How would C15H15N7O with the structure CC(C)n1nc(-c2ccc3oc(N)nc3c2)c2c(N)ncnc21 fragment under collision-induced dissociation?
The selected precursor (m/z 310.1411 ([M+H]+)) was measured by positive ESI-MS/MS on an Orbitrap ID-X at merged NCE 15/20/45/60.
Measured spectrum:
dominant:
310.141, 268.095
intermediate:
251.068, 196.051, 226.073, 181.051, 241.084
minor:
199.062
